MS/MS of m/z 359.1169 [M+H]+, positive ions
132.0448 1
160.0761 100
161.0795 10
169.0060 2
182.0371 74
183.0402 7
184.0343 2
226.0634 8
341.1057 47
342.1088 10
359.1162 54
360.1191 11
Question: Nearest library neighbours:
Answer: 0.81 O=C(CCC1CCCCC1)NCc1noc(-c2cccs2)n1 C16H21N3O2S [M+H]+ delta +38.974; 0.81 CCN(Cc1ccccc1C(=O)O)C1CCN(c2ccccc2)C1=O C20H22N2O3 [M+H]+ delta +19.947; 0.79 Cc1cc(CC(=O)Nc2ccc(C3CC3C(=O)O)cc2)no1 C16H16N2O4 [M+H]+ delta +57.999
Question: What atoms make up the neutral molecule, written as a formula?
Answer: C19H19ClN2O3
Question: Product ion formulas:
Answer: 341.1057 C19H18ClN2O2+; 226.0634 C11H13ClNO2+; 182.0371 C9H9ClNO+; 160.0761 C10H10NO+
Question: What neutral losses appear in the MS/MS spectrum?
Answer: H2O (water) to 341.1057
Question: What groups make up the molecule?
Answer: carboxylic acid, lactam, tertiary amine, benzene ring, aryl chloride
Question: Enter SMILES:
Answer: CN(Cc1c(Cl)cccc1C(=O)O)C1CCN(c2ccccc2)C1=O
Question: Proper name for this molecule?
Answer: 3-chloro-2-{[methyl(2-oxo-1-phenylpyrrolidin-3-yl)amino]methyl}benzoic acid
Question: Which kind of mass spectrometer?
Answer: Bruker timsTOF Pro 2
Question: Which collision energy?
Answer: 20 eV
Question: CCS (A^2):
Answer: 182.0
